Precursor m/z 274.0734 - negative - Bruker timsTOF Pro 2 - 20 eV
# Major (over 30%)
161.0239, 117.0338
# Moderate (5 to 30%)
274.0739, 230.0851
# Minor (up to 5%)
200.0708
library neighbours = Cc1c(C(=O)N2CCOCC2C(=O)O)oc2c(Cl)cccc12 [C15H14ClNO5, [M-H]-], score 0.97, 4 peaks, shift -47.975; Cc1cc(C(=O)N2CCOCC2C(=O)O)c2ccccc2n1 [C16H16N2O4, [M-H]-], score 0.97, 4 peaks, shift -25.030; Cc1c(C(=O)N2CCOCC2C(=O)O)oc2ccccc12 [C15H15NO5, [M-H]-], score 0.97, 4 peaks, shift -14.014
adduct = [M-H]-
formula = C14H13NO5
precursor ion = C14H12NO5-
fragments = 230.0851 C13H12NO3-, 117.0338 C8H5O-
smiles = O=C(O)C1COCCN1C(=O)c1cc2ccccc2o1
